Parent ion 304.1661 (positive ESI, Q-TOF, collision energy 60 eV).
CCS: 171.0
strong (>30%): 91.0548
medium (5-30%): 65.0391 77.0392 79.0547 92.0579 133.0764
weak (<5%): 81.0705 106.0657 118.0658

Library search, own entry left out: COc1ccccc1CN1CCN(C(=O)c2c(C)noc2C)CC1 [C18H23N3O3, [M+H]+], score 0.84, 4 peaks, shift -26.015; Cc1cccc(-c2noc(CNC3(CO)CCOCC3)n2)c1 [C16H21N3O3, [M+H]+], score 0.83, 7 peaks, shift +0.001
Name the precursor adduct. [M+H]+
Which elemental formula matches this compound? C16H21N3O3
What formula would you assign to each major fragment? 133.0764 C8H9N2+, 106.0657 C7H8N+, 91.0548 C7H7+, 81.0705 C6H9+, 79.0547 C6H7+, 77.0392 C6H5+, 65.0391 C5H5+
functional_groups: alcohol, benzene ring
Structure, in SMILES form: Cc1ccc(-c2noc(NCC3(CCO)CCOC3)n2)cc1
